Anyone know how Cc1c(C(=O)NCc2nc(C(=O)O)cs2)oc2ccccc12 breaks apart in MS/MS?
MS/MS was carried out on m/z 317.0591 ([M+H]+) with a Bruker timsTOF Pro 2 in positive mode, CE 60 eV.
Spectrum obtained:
77.0392	490	C6H5+
102.0469	64	C8H6+
103.0548	999	C8H7+
115.0550	127	C9H7+
131.0497	95	C9H7O+
159.0450	785	C10H7O2+
